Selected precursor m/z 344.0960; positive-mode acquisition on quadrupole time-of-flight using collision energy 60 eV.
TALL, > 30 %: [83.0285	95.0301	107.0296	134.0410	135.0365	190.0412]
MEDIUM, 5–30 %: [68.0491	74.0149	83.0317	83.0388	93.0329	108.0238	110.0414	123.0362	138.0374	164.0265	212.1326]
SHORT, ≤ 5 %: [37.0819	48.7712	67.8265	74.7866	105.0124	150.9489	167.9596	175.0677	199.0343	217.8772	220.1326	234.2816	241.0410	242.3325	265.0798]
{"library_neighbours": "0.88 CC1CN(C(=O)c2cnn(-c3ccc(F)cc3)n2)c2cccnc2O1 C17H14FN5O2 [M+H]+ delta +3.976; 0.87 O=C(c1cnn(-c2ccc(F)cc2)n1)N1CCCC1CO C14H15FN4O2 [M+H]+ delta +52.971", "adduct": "[M+H]+", "formula": "C16H11F2N5O2", "fragments": "190.0412 C9H5FN3O+, 108.0238 C6H3FN+, 107.0296 C7H4F+, 105.0124 C7H2F+", "smiles": "n1cc(C(=O)Nc2ccc(C(N)=O)cc2F)nn1-c1ccc(F)cc1", "name": "N-(4-carbamoyl-2-fluorophenyl)-2-(4-fluorophenyl)-2H-1,2,3-triazole-4-carboxamide"}
